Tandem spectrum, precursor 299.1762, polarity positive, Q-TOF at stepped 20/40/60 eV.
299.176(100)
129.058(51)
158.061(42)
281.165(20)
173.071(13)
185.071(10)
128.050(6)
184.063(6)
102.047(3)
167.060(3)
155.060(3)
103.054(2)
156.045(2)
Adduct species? [M+H]+. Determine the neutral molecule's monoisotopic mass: 298.1681. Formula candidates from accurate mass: C13H25F3N2S (-0.4 ppm), C18H22N2O2 (+2.7 ppm), C13H23ClN6 (+5.5 ppm); 23 CHNOPSFCl formulas within 10 ppm. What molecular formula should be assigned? C18H22N2O2. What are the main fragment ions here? 281.165 C18H21N2O+; 185.071 C11H9N2O+; 173.071 C10H9N2O+; 158.061 C10H8NO+; 129.058 C9H7N+. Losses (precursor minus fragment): H2O (water) to 281.165. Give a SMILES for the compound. O=C(NCC1(O)CCCCCC1)c1cccc2ncccc12. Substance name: N-[(1-hydroxycycloheptyl)methyl]quinoline-5-carboxamide.
